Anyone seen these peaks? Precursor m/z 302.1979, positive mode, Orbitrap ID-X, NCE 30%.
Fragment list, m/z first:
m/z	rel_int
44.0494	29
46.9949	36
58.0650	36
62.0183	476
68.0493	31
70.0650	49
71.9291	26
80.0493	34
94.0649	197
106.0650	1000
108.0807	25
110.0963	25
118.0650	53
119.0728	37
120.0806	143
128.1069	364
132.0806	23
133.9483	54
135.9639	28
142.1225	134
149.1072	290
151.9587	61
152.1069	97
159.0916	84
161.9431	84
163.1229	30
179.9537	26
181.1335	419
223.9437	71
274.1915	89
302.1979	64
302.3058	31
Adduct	[M+H]+
Formula	C16H23N5O
Smiles	COC1CCN(Cc2cn(CCc3ccccn3)nn2)CC1
